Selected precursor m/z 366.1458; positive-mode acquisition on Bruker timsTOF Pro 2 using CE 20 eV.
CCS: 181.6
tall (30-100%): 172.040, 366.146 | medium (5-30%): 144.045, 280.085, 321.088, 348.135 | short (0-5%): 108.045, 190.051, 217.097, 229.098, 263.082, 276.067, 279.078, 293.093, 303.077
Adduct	[M+H]+
Formula	C20H19N3O4
Smiles	CN(C)C(=O)COc1ccc(NC(=O)c2cc3ccccc3c(=O)[nH]2)cc1
